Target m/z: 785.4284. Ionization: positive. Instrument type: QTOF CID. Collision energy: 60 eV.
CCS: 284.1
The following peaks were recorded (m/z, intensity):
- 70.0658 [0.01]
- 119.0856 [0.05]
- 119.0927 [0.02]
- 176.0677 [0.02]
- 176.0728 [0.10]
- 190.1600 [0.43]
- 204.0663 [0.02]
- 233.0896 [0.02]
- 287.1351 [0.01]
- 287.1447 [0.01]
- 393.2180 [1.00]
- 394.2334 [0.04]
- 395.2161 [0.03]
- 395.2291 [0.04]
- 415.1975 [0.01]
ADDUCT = [2M+H]+
FORMULA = C24H28N2O3
GROUPS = amide, carbamate, benzene ring, piperidine
SMILES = CCc1ccc(C2CCCN(C(=O)Cc3ccc(N4CCOC4=O)cc3)C2)cc1
NAME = 3-(4-{2-[3-(4-ethylphenyl)piperidin-1-yl]-2-oxoethyl}phenyl)-1,3-oxazolidin-2-one
